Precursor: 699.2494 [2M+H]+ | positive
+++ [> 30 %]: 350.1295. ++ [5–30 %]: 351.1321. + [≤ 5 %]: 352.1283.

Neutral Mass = 349.1209
Formula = C15H19N5O3S
Rdbe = 9
Instrument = Bruker timsTOF Pro 2
Collision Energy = 40 eV
Ccs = 237.5
